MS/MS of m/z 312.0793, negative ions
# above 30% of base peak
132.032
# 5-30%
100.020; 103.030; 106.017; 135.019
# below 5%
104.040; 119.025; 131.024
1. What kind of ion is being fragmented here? [M-H]-
2. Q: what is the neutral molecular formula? C16H12FN3O3
3. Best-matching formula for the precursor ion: C16H11FN3O3-
4. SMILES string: COc1ccc(NC(=O)c2cc(-c3cccc(F)c3)no2)cn1
5. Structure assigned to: 3-(3-fluorophenyl)-N-(6-methoxypyridin-3-yl)-1,2-oxazole-5-carboxamide
6. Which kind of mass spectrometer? Bruker timsTOF Pro 2
7. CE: 60 eV
8. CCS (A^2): 176.0
